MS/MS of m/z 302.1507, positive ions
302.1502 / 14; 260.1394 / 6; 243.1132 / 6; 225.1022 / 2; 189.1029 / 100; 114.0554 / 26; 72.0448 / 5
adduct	[M+H]+
formula	C16H19N3O3
fragments	260.1394 C14H18N3O2+, 243.1132 C14H15N2O2+, 189.1029 C11H13N2O+, 114.0554 C5H8NO2+, 72.0448 C3H6NO+
neutral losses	C2H2O (ketene) to 260.1394
groups	amide; benzene ring
smiles	CC(=O)NCCC(=O)Nc1ccc(-c2nc(C)c(C)o2)cc1
instrument	Bruker timsTOF Pro 2
collision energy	20 eV
ccs	177.4
